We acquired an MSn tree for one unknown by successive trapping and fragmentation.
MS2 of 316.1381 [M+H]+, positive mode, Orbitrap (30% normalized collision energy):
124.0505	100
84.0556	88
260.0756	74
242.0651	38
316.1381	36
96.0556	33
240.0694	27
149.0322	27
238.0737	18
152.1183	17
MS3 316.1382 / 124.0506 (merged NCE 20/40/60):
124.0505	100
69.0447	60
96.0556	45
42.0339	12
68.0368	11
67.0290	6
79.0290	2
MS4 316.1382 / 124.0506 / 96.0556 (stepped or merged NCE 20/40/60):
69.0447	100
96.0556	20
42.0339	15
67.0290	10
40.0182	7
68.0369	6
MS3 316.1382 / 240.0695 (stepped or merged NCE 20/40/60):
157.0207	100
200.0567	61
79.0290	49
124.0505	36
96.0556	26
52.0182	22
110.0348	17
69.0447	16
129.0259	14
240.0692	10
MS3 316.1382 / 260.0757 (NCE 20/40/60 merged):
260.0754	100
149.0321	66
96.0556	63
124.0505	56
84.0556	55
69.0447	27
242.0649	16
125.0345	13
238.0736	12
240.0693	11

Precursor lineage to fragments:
C13H17F3N5O+, minus C8H11F3N2 gives C5H6N3O+, minus CO gives C4H6N3+
C13H17F3N5O+, minus C4H9F gives C9H8F2N5O+
C13H17F3N5O+, minus C4H8 gives C9H9F3N5O+
Q: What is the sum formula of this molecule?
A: C13H16F3N5O
Q: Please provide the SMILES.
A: CCCCn1nccc1NC(=O)Cn1ccc(C(F)(F)F)n1
